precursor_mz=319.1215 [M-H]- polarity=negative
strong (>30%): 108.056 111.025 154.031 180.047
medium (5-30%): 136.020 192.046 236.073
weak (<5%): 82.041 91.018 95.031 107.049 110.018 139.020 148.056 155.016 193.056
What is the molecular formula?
C15H17FN4O3
For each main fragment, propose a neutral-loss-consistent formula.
180.047 C9H7FNO2-, 111.025 C6H4FO-, 108.056 C5H6N3-
Which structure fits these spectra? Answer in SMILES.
COc1ccc(F)cc1C(=O)NCC1CCC(c2ncn[nH]2)O1
MS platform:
Bruker timsTOF Pro 2
Collision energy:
40 eV
CCS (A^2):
169.9
